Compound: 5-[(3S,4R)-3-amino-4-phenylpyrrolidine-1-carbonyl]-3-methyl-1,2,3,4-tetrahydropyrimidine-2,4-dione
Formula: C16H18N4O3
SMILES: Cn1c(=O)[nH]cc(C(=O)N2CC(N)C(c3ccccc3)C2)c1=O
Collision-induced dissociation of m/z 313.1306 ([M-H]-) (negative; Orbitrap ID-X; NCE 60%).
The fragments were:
41.998,"1.00"
55.030,"0.18"
65.998,"0.03"
81.021,"0.02"
83.025,"0.04"
96.032,"0.02"
97.040,"0.02"
107.025,"0.04"
111.056,"0.03"
124.027,"0.05"
125.035,"0.08"
313.130,"0.05"
